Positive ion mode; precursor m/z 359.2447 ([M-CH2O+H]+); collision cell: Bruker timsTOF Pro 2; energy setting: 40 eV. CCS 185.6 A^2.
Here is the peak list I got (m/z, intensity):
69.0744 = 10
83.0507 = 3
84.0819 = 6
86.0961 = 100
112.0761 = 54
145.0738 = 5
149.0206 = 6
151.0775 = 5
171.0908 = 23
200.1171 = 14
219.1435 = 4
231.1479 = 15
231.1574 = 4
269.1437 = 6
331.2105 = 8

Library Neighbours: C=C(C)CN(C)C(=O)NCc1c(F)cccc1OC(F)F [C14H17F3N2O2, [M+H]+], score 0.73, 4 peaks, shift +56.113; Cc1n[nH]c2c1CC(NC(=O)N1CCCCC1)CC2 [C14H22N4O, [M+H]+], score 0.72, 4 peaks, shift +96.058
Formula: C21H32N4O3
Fragments: 171.0908 C11H11N2+; 112.0761 C6H10NO+; 86.0961 C5H12N+
Rdbe: 8
Smiles: COc1cc(CNC(=O)N2CCC(C)C2)ccc1CNC(=O)N1CCC(C)C1
